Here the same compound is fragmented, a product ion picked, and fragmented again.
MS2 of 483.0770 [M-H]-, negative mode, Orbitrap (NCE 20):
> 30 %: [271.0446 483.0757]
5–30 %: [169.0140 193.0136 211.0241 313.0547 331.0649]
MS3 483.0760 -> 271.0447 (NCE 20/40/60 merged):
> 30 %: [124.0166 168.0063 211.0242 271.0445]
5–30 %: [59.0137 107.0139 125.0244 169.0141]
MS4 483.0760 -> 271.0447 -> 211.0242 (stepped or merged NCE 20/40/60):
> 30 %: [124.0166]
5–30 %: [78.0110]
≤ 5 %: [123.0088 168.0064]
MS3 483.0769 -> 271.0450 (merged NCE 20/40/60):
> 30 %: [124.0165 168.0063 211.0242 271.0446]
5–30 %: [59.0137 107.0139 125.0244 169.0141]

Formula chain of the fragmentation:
C20H19O14- -(C9H8O6)-> C11H11O8- -(C2H4O2)-> C9H7O6-
What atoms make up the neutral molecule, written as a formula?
C20H20O14
To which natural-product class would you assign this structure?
Shikimates and Phenylpropanoids > Phenolic acids (C6-C1)
Tentative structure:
O=C(OCC1OC(OC(=O)c2cc(O)c(O)c(O)c2)C(O)C(O)C1O)c1cc(O)c(O)c(O)c1
